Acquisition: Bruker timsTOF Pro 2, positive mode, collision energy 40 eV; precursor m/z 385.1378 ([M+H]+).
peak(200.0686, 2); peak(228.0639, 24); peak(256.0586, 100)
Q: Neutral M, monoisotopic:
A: 384.1297
Q: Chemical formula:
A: C18H19F3N2O4
Q: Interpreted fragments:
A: 256.0586 C12H9F3NO2+, 228.0639 C11H9F3NO+
Q: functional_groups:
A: carboxylic acid, amide, lactam, benzene ring, piperidine, trifluoromethyl
Q: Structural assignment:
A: O=C(O)C1CCCN(C(=O)c2cc(N3CCCC3=O)cc(C(F)(F)F)c2)C1
